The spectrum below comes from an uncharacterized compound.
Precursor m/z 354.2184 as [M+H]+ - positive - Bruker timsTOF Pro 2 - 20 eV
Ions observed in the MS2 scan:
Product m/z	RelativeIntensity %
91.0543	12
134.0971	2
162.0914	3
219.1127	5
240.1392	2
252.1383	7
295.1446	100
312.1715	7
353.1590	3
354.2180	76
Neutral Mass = 353.2103
Fragments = 312.1715 C18H22N3O2+, 295.1446 C18H19N2O2+, 252.1383 C17H18NO+, 219.1127 C12H15N2O2+, 162.0914 C10H12NO+, 91.0543 C7H7+
Formula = C21H27N3O2
Rdbe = 10
Groups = amide; urea; benzene ring
Smiles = CCN(Cc1ccccc1)C(=O)c1ccc(CNC(=O)NC(C)C)cc1
